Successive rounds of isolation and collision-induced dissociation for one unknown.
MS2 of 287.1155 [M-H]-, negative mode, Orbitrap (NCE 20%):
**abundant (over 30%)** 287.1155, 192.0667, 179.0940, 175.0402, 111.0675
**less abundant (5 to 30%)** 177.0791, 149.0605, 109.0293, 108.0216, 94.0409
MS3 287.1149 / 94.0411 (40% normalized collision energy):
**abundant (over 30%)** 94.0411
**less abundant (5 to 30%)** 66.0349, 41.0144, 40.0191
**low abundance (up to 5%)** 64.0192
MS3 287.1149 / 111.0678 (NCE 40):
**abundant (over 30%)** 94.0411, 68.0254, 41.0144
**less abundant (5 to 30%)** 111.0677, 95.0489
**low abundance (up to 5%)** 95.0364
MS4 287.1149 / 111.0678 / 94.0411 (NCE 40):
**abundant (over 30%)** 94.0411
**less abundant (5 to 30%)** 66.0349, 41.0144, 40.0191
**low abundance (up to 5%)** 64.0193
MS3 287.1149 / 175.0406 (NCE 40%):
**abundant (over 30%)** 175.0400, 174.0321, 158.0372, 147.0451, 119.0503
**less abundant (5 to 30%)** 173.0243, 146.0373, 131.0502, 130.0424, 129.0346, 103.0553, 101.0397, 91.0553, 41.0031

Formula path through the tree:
C14H15N4O3-, minus C10H11NO3 gives C4H4N3-
C14H15N4O3-, minus C10H8O3 gives C4H7N4-, minus H3N gives C4H4N3-
C14H15N4O3-, minus C4H8N4 gives C10H7O3-
Anyone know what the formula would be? C14H16N4O3
What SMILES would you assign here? CC(NC(=O)C1Oc2ccccc2OC1C)c1ncn[nH]1
